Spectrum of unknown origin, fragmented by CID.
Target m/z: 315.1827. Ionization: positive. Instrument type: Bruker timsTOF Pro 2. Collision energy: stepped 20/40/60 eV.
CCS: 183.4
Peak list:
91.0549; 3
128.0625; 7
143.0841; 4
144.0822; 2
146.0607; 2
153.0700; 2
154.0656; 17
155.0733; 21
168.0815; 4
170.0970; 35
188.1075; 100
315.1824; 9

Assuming [M+H]+, subtracting the adduct gives 315.1827 - 1.0073 = 314.1754 Da for the neutral.
Got 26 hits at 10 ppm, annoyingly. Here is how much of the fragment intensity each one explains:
C8H24FN8O2P +3.3 ppm, 84%
C17H22N4O2 +3.7 ppm, 97%
C9H27ClN8S -4.4 ppm, 52%
C12H23ClN8 +6.4 ppm, 53%
C10H19FN10O +8.6 ppm, 98%
Rather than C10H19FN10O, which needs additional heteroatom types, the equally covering C17H22N4O2 is selected (+3.7 ppm, RDBE 9).
My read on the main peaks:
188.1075 C12H14NO+, loss of C5H9N3O
170.0970 C12H12N+, loss of C5H11N3O2
168.0815 C12H10N+, loss of C5H13N3O2
155.0733 C11H9N+, loss of C6H14N3O2
154.0656 C11H8N+, loss of C6H15N3O2
143.0841 C11H11+, loss of C6H12N4O2
128.0625 C10H8+, loss of C7H15N4O2
Parts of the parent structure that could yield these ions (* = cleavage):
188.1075 *C(=O)c1cc(C)ccc1N1CCCC1
The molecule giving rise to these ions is c1cc(C)cc(C(=O)Nc2cc(CO)nn2C)c1N1CCCC1 (C17H22N4O2).
